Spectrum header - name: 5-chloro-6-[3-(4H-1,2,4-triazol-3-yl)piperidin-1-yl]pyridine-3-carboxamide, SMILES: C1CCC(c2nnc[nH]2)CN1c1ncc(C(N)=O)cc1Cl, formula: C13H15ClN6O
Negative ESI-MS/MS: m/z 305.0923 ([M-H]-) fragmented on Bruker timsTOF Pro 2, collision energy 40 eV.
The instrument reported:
81.033 (61), 91.030 (33), 122.072 (45), 127.006 (42), 133.050 (22), 134.036 (26), 149.082 (51), 170.012 (89), 176.057 (30), 198.078 (29), 226.110 (100), 262.086 (62)
Ion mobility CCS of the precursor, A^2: 161.3
